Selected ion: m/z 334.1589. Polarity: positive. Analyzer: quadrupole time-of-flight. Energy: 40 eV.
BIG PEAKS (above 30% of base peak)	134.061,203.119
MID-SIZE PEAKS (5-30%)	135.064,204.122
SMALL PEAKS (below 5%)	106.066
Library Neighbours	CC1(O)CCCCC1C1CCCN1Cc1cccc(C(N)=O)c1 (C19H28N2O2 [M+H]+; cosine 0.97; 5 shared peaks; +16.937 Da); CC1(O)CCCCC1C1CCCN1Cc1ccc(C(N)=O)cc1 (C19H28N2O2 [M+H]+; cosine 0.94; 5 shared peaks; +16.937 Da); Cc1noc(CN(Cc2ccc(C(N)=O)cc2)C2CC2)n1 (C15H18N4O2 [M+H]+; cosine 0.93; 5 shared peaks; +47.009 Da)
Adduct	[M+H]+
Formula	C17H23N3O2S
Precursor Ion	C17H24N3O2S+
Smiles	NC(=O)c1cccc(CN2CCCC2C(=O)N2CCSCC2)c1
Name	3-{[2-(thiomorpholine-4-carbonyl)pyrrolidin-1-yl]methyl}benzamide
